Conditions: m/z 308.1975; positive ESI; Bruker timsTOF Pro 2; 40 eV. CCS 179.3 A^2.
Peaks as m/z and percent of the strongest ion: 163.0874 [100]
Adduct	[M+H]+
Candidate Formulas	C16H25N3O3 (+2.1 ppm), C14H22FN7 (-6.0 ppm), C16H25F4N (-6.8 ppm), C13H29N3O3S (-8.9 ppm); 14 CHNOPSFCl formulas within 10 ppm
Formula	C16H25N3O3
Fragments	163.0874 C9H11N2O+
Name	methyl (2S)-3,3-dimethyl-2-({3-methyl-5H,6H,7H,8H-imidazo[1,5-a]pyridin-1-yl}formamido)butanoate
Smiles	COC(=O)C(NC(=O)c1nc(C)n2c1CCCC2)C(C)(C)C
